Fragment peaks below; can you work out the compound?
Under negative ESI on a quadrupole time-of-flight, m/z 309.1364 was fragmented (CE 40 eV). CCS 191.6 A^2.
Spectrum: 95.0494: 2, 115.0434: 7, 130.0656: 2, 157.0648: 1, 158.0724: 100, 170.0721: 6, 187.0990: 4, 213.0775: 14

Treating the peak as [M-H]- leaves a neutral of 309.1364 + 1.0073 = 310.1437 Da.
32 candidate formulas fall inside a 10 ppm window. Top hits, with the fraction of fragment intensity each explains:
C10H18N10S 0.0 ppm, 100%
C17H18N4O2 +2.3 ppm, 100%
C15H23N2O3P -3.1 ppm, 100%
C12H16F2N8 -9.4 ppm, 100%
Although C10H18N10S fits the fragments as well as C17H18N4O2 does, the formula is C17H18N4O2 (+2.3 ppm, RDBE 11).
Major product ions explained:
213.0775 C11H9N4O-, loss of C6H8O
187.0990 C10H11N4-, loss of C7H6O2
170.0721 C10H8N3-, loss of C7H9NO2
158.0724 C9H8N3-, loss of C8H9NO2
115.0434 C8H5N-, loss of C9H12N3O2
Bond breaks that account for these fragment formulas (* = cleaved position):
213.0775 *C(=O)NCCc1nc(-c2ccccc2)n[nH]1
187.0990 *NCCc1nc(-c2ccccc2)n[nH]1
170.0721 *CCc1nc(-c2ccccc2)n[nH]1
158.0724 *Cc1nc(-c2ccccc2)n[nH]1
Confirmed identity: 5-ethyl-N-[2-(3-phenyl-1H-1,2,4-triazol-5-yl)ethyl]furan-2-carboxamide, C17H18N4O2, CCc1ccc(C(=O)NCCc2nc(-c3ccccc3)n[nH]2)o1
